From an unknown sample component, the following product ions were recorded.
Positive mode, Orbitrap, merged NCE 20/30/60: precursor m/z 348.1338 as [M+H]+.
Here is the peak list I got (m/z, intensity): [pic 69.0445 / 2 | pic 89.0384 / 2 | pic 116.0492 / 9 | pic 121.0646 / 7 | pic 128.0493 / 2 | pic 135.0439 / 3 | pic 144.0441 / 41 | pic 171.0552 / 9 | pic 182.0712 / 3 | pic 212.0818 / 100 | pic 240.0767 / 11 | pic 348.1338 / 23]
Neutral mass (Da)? 347.1270
Identify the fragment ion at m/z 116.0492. C8H6N+
Diagnostic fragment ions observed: 135.0439 = methylenedioxybenzyl or methoxybenzoyl
Formula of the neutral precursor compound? C20H17N3O3
What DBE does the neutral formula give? 14
Q: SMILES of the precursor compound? COc1ccc(C(=O)Cn2c(-c3nnc(C)o3)cc3ccccc32)cc1
